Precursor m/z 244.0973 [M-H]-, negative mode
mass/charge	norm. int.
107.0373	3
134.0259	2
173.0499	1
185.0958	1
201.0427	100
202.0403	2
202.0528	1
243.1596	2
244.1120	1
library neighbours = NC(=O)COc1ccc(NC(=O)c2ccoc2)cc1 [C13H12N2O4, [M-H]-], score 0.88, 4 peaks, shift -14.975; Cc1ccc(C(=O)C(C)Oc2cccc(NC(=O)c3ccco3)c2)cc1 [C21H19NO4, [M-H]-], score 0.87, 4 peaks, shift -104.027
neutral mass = 245.1052
formula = C14H15NO3
precursor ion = C14H14NO3-
smiles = CC(C)Oc1ccc(NC(=O)c2ccoc2)cc1
name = N-[4-(propan-2-yloxy)phenyl]furan-3-carboxamide
instrument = Bruker timsTOF Pro 2
collision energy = 20 eV
ccs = 161.6
